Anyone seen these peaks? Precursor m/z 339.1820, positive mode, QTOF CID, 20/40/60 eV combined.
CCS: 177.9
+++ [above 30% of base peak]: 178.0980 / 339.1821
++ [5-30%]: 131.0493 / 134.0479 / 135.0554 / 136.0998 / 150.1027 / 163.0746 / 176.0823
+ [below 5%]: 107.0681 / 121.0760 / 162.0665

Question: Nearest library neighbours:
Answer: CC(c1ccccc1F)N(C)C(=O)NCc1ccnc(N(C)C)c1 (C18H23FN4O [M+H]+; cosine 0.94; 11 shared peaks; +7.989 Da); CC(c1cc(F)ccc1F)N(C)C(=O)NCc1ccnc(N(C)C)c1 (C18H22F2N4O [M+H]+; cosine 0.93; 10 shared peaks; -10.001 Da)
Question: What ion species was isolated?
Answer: [M+H]+
Question: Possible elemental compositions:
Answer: C19H22N4O2 (+1.3 ppm), C9H23FN10OS (-4.1 ppm), C17H32Cl2O2 (-9.5 ppm); 39 CHNOPSFCl formulas within 10 ppm
Question: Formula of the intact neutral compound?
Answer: C19H22N4O2
Question: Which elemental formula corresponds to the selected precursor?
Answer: C19H23N4O2+
Question: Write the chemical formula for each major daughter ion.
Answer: 178.0980 C9H12N3O+; 136.0998 C8H12N2+; 135.0554 C7H7N2O+
Question: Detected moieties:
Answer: urea; benzene ring; pyridine; furan
Question: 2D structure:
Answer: c12ccccc1oc(CN(C)C(=O)NCc1ccnc(N(C)C)c1)c2
